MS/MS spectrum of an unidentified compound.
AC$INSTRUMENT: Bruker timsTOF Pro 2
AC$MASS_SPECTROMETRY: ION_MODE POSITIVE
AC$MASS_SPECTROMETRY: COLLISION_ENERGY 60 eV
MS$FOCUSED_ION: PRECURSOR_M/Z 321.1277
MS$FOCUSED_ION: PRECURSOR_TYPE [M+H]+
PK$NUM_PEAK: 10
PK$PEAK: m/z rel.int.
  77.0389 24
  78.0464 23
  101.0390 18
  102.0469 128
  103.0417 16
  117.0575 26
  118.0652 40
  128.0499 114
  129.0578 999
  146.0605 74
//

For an [M+H]+ ion, the uncharged species has mass 321.1277 - 1.0073 = 320.1204 Da.
57 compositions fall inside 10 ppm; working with C16H20N2O3S (+3.0 ppm; RDBE 8).
Can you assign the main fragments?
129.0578 C9H7N+, loss of C7H14NO3S
128.0499 C9H6N+, loss of C7H15NO3S
Answer: C16H20N2O3S, CCN(CC1CCOC1)S(=O)(=O)c1ccc2ncccc2c1
